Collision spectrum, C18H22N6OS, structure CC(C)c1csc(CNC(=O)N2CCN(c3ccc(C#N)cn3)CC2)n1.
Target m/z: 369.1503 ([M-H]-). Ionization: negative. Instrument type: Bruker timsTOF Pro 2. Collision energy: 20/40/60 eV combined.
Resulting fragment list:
Big peaks, >30%: m/z 187.099 [C10H11N4-]
Mid-size peaks, 5-30%: m/z 118.041 [C6H4N3-] / 126.038 [C6H8NS-]
Small peaks, <5%: m/z 131.050
Ion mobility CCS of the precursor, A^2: 201.6
